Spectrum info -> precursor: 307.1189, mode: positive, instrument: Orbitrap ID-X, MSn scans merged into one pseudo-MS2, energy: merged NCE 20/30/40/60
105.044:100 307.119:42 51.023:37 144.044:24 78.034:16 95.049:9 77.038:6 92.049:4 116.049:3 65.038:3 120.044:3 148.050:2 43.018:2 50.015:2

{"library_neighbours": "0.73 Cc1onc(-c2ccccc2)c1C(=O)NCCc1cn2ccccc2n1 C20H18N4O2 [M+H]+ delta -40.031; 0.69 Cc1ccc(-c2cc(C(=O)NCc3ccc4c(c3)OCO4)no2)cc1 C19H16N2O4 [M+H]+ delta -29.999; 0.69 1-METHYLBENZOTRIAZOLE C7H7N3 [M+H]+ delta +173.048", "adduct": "[M+H]+", "neutral_mass": "306.1117", "candidate_formulas": "C17H14N4O2 (-0.2 ppm), C9H16ClFN8O (-1.1 ppm), C14H18ClF3N2 (+1.8 ppm), C9H18N6O4S (+2.0 ppm), C7H20F2N6OS2 (+2.7 ppm); 25 CHNOPSFCl formulas within 5 ppm", "formula": "C17H14N4O2", "fragments": "144.044 C9H6NO+; 105.044 C6H5N2+; 78.034 C5H4N+", "rdbe": "13", "smiles": "Cc1onc(-c2ccccc2)c1C(=O)NN=Cc1ccncc1", "name": "5-methyl-3-phenyl-N'-(4-pyridinylmethylene)-4-isoxazolecarbohydrazide"}
